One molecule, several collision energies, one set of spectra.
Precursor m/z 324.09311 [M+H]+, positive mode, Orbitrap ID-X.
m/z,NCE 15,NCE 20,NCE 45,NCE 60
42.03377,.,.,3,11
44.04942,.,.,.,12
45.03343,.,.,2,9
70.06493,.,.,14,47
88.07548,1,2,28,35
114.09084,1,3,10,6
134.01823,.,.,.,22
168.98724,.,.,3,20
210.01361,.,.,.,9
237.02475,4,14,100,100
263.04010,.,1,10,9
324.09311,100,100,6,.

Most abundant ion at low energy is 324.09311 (C15H19ClN3OS+); at high energy it is 237.02475 (C11H10ClN2S+).
Annotate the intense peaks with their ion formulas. 237.02475 C11H10ClN2S+; 114.09084 C6H12NO+; 88.07548 C4H10NO+; 70.06493 C4H8N+; 44.04942 C2H6N+; 42.03377 C2H4N+
Formula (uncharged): C15H18ClN3OS
SMILES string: OCCN1CCN(c2nc(-c3ccc(Cl)cc3)cs2)CC1
